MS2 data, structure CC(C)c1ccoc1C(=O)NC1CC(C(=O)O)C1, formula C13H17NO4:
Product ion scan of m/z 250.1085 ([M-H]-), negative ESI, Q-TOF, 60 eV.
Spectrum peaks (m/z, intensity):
67.0190 (6, C4H3O-), 83.0497 (100, C5H7O-), 93.0355 (2, C6H5O-), 109.0651 (15, C7H9O-)
